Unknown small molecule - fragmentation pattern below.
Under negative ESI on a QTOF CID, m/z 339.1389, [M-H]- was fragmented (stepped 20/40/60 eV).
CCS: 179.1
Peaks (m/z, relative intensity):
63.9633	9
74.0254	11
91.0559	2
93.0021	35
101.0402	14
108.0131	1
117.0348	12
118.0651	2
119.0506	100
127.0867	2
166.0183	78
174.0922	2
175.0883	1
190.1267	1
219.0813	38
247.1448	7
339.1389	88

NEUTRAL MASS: 340.1457
PRECURSOR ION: C16H23N2O4S-
FRAGMENTS: 247.1448 C14H19N2O2-, 119.0506 C8H7O-, 117.0348 C8H5O-, 101.0402 C8H5-, 93.0021 C2H5O2S-, 63.9633 O2S-
FORMULA: C16H24N2O4S
RDBE: 6
GROUPS: amide, sulfonamide, benzene ring, morpholine
SMILES: CCS(=O)(=O)NCC(=O)N1CC(c2ccccc2)OCC1(C)C
